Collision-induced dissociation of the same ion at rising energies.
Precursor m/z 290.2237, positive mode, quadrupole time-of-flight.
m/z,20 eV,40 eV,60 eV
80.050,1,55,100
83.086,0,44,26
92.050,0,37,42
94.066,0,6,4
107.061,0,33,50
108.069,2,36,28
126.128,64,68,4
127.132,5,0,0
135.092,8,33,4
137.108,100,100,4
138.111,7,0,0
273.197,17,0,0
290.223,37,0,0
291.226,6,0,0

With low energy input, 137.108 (C8H13N2+) is the prominent product ion; with high energy input, 80.050 (C5H6N+) is.
- In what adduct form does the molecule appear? [M+H]+
- Assign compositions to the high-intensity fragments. 273.197 C17H25N2O+, 137.108 C8H13N2+, 135.092 C8H11N2+, 126.128 C8H16N+, 108.069 C6H8N2+, 107.061 C6H7N2+, 92.050 C6H6N+, 83.086 C6H11+
- Identify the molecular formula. C17H27N3O
- Give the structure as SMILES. CCN(Cc1ccncc1)C(=O)C(N)CC1CCCCC1
- Name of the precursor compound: 2-amino-3-cyclohexyl-N-ethyl-N-[(pyridin-4-yl)methyl]propanamide
